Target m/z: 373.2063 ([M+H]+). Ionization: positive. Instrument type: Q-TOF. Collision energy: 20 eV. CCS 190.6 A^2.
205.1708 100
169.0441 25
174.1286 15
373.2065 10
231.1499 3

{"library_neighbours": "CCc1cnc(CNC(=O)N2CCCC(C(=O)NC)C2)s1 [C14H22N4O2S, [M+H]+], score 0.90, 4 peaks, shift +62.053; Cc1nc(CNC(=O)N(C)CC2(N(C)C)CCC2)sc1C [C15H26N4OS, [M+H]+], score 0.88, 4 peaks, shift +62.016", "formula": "C20H28N4OS", "fragments": "231.1499 C14H19N2O+; 205.1708 C13H21N2+; 174.1286 C12H16N+; 169.0441 C7H9N2OS+", "rdbe": "9", "smiles": "c1cccc(CN2CCC(N(C)C(=O)Nc3ncc(C(C)C)s3)CC2)c1", "name": "1-(1-benzylpiperidin-4-yl)-1-methyl-3-[5-(propan-2-yl)-1,3-thiazol-2-yl]urea"}
